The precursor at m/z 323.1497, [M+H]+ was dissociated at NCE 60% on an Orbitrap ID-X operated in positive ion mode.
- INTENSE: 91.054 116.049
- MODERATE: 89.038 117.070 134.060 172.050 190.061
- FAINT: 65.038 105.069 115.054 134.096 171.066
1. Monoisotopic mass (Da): 322.1430
2. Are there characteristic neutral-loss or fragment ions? 91.054 = benzyl/tropylium
3. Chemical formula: C18H18N4O2
4. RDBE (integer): 12
5. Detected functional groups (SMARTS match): amide, alcohol, benzene ring, pyridine, pyrazole
6. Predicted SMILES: O=C(NC(CO)Cc1ccccc1)c1cc(-c2ccccn2)n[nH]1
